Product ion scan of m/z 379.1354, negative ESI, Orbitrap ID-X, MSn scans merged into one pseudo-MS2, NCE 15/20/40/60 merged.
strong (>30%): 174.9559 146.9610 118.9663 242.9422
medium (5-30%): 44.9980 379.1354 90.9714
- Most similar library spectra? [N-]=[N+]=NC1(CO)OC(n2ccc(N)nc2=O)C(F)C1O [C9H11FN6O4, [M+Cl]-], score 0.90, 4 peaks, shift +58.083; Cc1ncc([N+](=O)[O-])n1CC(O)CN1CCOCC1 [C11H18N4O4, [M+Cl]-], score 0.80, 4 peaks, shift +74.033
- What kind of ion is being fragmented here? [M+Cl]-
- Formulas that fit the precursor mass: C16H26FN2O3P (-1.5 ppm), C18H24N4OS (-3.1 ppm), C10H26ClFN8S (-4.0 ppm); 26 CHNOPSFCl formulas within 5 ppm
- What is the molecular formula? C18H24N4OS
- rdbe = 9
- Report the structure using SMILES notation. CC(C)(C)NC(=O)C1CCN(c2ncnc3sc4c(c23)CCC4)C1
